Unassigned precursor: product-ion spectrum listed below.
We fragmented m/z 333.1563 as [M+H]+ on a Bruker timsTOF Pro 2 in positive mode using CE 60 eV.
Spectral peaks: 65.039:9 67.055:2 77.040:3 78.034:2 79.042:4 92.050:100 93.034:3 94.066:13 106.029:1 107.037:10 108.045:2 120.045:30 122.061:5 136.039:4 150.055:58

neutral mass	332.1485
fragments	150.055 C8H8NO2+, 120.045 C7H6NO+, 94.066 C6H8N+, 92.050 C6H6N+, 65.039 C5H5+
formula	C16H20N4O4
groups	amide; methoxy; pyridine; morpholine
smiles	C1(C)CN(C(=O)c2ccc(C)nc2OC)CC(c2nc(C)no2)O1
name	(2R,6R)-4-(2-methoxy-6-methylpyridine-3-carbonyl)-2-methyl-6-(3-methyl-1,2,4-oxadiazol-5-yl)morpholine
